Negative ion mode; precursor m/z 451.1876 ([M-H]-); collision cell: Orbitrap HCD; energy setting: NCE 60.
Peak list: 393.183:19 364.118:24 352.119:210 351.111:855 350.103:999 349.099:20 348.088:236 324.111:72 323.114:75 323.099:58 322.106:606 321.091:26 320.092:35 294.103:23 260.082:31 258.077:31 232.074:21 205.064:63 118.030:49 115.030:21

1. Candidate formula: C26H24N6O2
2. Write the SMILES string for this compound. CC(C)NC(=O)COc1cccc(-c2nc(Nc3ccc4[nH]ncc4c3)c3ccccc3n2)c1
